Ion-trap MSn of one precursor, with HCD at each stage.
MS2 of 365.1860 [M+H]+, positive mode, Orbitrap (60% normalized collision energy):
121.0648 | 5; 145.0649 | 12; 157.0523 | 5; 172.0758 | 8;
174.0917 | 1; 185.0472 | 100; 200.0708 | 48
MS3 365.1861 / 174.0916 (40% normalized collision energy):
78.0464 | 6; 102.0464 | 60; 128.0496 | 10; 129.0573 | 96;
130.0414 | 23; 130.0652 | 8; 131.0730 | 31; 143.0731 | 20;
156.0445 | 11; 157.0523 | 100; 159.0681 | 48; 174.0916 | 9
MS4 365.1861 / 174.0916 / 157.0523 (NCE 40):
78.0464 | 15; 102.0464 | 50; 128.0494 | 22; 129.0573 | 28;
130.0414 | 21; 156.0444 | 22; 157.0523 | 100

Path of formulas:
C22H25N2O3+, minus C11H13NO2 gives C11H12NO+, minus CH5 gives C10H7NO+
1. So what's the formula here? C22H24N2O3
2. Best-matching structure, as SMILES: CCOc1ccccc1CCNC(=O)C=Cc1c[nH]c2c(OC)cccc12
